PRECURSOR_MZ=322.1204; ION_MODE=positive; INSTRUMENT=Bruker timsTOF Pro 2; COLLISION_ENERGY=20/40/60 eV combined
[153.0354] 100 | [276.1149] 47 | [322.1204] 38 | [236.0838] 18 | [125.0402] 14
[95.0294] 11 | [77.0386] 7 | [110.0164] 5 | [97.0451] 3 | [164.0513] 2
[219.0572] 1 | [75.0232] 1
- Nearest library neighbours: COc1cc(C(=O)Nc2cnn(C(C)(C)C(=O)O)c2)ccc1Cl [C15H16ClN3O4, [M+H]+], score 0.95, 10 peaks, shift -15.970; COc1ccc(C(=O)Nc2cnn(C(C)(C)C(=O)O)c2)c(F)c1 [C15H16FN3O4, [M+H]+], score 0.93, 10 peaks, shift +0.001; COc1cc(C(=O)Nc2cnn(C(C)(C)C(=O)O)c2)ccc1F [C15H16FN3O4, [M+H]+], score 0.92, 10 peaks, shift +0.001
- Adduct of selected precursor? [M+H]+
- If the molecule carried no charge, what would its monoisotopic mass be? 321.1125
- Possible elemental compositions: C16H20NO4P (+0.4 ppm), C15H16FN3O4 (+2.0 ppm), C23H15NO (-7.0 ppm), C10H14F3N7O2 (-9.3 ppm), C8H21FN3O7P (+9.4 ppm); 51 CHNOPSFCl formulas within 10 ppm
- Write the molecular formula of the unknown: C15H16FN3O4
- Assign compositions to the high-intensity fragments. 276.1149 C14H15FN3O2+, 236.0838 C11H11FN3O2+, 153.0354 C8H6FO2+, 125.0402 C7H6FO+, 97.0451 C6H6F+, 95.0294 C6H4F+, 77.0386 C6H5+
- Characteristic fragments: 77.0386 = phenyl
- Substructures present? carboxylic acid, amide, methoxy, benzene ring, pyrazole, aryl fluoride
- Top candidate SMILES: COc1ccc(C(=O)Nc2cnn(C(C)(C)C(=O)O)c2)cc1F
